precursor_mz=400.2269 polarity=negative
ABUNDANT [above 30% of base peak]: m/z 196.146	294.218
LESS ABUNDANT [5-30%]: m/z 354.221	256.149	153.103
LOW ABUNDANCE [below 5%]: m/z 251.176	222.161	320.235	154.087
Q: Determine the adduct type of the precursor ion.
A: [M+HCOO]-
Q: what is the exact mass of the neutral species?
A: 355.2293
Q: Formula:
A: C18H33N3O2S
Q: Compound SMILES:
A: C(NC(=O)CNC(=O)CCC(C)C)C1(N2CCSCC2)CCCC1
Q: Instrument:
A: Bruker timsTOF Pro 2
Q: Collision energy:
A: 40 eV
Q: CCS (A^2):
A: 196.5
